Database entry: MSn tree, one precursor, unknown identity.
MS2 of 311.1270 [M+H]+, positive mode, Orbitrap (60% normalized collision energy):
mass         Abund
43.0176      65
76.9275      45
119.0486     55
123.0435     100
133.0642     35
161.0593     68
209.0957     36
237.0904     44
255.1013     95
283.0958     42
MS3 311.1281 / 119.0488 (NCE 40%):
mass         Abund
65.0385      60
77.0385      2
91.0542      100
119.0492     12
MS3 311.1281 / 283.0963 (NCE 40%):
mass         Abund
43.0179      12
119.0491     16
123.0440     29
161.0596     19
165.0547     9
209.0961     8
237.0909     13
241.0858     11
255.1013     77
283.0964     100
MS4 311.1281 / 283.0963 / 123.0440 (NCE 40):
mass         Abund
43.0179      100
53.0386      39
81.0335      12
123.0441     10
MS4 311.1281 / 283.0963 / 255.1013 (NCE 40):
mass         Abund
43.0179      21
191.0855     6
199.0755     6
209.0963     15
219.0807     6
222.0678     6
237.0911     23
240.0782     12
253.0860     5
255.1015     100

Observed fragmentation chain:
C19H19O4+, minus C2H4 gives C17H15O4+, minus CO gives C16H15O3+
{"formula": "C19H18O4", "class": "Organoheterocyclic compounds / Cycloheptafurans", "smiles": "CCOc1cc(-c2ccc(O)cc2)cc(=O)c2c(C)oc(C)c12", "name": "8-ethoxy-6-(4-hydroxyphenyl)-1,3-dimethyl-4H-cyclohepta[c]furan-4-one"}
